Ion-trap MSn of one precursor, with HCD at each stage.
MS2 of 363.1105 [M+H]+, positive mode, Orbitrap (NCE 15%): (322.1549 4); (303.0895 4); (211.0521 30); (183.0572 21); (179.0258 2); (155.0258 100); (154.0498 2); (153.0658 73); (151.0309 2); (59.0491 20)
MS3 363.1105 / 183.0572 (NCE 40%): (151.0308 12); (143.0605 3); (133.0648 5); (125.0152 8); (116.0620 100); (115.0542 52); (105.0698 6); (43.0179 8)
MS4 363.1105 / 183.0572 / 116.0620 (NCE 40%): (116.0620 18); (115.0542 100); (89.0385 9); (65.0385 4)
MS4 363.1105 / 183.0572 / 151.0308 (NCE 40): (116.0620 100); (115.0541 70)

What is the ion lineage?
C18H20ClN2O4+, minus C8H8N2O3 gives C10H12ClO+, minus CH4ClO gives C9H8+
C18H20ClN2O4+, minus C8H8N2O3 gives C10H12ClO+, minus CH4O gives C9H8Cl+
formula	C18H19ClN2O4
smiles	CCC(NC(=O)c1cc(C2CC2)on1)(C(=O)OC)c1ccc(Cl)cc1
name	methyl 2-(4-chlorophenyl)-2-[(5-cyclopropyl-1,2-oxazol-3-yl)formamido]butanoate
